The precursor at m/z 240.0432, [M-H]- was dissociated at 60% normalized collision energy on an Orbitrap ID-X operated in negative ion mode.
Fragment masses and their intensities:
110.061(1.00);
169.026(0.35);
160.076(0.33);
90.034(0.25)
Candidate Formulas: C11H12ClNO3 (-0.4 ppm), C6H9F2N3O5 (-2.3 ppm), C10H4FN7 (-3.1 ppm), C7H13FNO5P (-4.4 ppm); 11 CHNOPSFCl formulas within 5 ppm
Formula: C11H12ClNO3
Fragments: 160.076 C10H10NO-, 110.061 C6H8NO-
Smiles: CC(C)C(=O)Nc1ccc(Cl)c(C(=O)O)c1
Name: 2-chloro-5-(2-methylpropanamido)benzoic acid
